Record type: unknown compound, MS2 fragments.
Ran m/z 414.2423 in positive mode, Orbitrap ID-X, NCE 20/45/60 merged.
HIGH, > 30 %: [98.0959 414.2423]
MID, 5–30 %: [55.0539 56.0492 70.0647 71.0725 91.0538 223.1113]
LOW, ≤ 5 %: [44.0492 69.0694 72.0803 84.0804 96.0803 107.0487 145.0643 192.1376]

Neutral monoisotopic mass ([M+H]+): 414.2423 - 1.0073 = 413.2350 Da
Taking C28H31NO2 from the 35 candidates at 5 ppm (-1.1 ppm error, RDBE 14).
Annotated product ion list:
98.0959 C6H12N+, loss of C22H20O2
91.0538 C7H7+, loss of C21H25NO2; benzyl/tropylium
71.0725 C4H9N+, loss of C24H23O2
70.0647 C4H8N+, loss of C24H24O2; pyrrolinium (proline/pyrrolidine immonium)
56.0492 C3H6N+, loss of C25H26O2
Answer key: Lasofoxifene (C28H31NO2); SMILES Oc1ccc2c(c1)CCC(c1ccccc1)C2c1ccc(OCCN2CCCC2)cc1
